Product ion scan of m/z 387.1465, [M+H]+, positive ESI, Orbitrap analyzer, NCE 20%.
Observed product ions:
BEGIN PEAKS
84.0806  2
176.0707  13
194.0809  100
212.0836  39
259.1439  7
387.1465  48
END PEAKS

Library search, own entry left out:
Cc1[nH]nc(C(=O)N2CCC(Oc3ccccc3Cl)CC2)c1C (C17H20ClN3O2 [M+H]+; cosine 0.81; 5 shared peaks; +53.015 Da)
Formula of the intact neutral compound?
C21H23ClN2O3
Which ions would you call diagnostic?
84.0806 = tetrahydropyridinium (piperidine type)
Substructures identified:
amide; benzene ring; pyridine; piperidine; aryl chloride
Q: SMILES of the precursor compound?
O=C(c1cc2c([nH]c1=O)CCCC2)N1CCCC(Oc2ccccc2Cl)C1
Compound:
3-[3-(2-chlorophenoxy)piperidine-1-carbonyl]-1,2,5,6,7,8-hexahydroquinolin-2-one
